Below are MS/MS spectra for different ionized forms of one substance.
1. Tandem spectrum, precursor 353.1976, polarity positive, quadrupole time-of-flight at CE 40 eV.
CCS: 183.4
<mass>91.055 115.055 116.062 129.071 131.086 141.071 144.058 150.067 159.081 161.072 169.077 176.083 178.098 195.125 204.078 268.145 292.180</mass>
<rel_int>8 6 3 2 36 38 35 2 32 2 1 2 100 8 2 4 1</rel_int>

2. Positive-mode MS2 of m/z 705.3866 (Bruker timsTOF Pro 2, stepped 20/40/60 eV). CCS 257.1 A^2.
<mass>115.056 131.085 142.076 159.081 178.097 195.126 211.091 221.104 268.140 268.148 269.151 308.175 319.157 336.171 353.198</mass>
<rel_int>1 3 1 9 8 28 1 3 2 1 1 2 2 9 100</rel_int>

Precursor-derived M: 352.1903 from 353.1976 as [M+H]+; 352.1897 from 705.3866 as [2M+H]+.
Q: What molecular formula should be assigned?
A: C20H24N4O2
Q: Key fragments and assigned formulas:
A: from the [M+H]+ precursor, 178.098 C9H12N3O+, 159.081 C11H11O+, 144.058 C8H6N3+, 141.071 C11H9+, 131.086 C10H11+
Q: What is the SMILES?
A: CC1C(C(=O)N2CCC(c3nc(C(N)=O)c[nH]3)CC2)C1c1ccccc1
Q: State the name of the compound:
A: 2-[1-(2-methyl-3-phenylcyclopropanecarbonyl)piperidin-4-yl]-1H-imidazole-4-carboxamide
